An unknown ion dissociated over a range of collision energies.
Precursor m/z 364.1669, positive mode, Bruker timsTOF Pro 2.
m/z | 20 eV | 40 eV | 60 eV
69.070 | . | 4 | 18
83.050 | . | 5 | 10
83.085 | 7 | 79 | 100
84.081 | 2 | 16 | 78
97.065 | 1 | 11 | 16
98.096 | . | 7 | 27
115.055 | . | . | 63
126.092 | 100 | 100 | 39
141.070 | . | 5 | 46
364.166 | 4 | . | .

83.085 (C6H11+) becomes the base peak at high energy, while 126.092 (C7H12NO+) holds that role at low energy.
Determine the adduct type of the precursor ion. [M+H]+
Suggest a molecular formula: C21H21N3O3
Assigned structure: c1(Oc2ccccc2)cccc(-c2noc(C(=O)N3CCC(C)CC3)n2)c1
